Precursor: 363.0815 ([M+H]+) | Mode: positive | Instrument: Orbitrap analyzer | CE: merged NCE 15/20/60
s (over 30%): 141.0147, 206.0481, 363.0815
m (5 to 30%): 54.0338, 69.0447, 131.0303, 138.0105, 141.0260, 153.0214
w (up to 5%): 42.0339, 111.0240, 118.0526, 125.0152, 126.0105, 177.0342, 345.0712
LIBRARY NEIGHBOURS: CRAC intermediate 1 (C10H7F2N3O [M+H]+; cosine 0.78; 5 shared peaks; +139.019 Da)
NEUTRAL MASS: 362.0746
CANDIDATE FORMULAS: C17H13ClF2N4O (-1.0 ppm), C11H14F4N2O7 (+1.4 ppm), C20H12ClFN4 (+2.1 ppm), C11H11N10O3P (-3.0 ppm); 68 CHNOPSFCl formulas within 5 ppm
FORMULA: C17H13ClF2N4O
FRAGMENTS: 345.0712 C17H12ClF2N4+, 206.0481 C10H9ClN3+, 141.0147 C7H3F2O+, 125.0152 C7H6Cl+, 54.0338 C3H4N+
NEUTRAL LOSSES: H2O (water) to 345.0712
DIAGNOSTIC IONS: 125.0152 = chlorobenzyl
SMILES: C(=O)(NCCc1nc(-c2ccc(Cl)cc2)n[nH]1)c1cc(F)cc(F)c1
